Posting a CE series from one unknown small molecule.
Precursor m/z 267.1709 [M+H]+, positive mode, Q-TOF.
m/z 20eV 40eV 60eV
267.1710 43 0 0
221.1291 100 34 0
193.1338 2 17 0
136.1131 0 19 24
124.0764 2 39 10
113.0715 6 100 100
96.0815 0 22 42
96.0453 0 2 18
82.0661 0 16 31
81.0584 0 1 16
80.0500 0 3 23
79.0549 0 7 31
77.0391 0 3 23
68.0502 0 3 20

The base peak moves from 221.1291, C12H17N2O2+, at the lowest energy to 113.0715, C5H9N2O+, at the highest.
Question: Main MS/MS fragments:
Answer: 221.1291 C12H17N2O2+, 193.1338 C11H17N2O+, 136.1131 C9H14N+, 124.0764 C7H10NO+, 113.0715 C5H9N2O+, 96.0815 C6H10N+, 96.0453 C5H6NO+, 82.0661 C5H8N+
Question: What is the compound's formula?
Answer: C14H22N2O3
Question: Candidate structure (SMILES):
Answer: O=C(C1CC(OCC)C1)N1CCC2(CNC(=O)C2)C1
